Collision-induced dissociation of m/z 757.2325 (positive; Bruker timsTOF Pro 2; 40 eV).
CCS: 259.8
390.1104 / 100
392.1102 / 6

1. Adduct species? [2M+Na]+
2. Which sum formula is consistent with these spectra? C16H21N3O5S
3. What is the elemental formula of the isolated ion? C32H42N6NaO10S2+
